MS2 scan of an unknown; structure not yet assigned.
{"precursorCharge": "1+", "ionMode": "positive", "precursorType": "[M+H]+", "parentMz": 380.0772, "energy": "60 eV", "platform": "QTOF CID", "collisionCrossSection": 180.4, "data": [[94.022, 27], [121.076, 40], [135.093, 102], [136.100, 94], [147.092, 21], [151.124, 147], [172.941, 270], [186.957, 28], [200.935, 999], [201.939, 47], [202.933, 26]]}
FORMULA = C17H19BrFN3O
NAME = 5-(2-bromo-4-fluorobenzoyl)-1-methyl-2-(propan-2-yl)-1H,4H,5H,6H,7H-imidazo[4,5-c]pyridine
SMILES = CC(C)c1nc2c(n1C)CCN(C(=O)c1ccc(F)cc1Br)C2
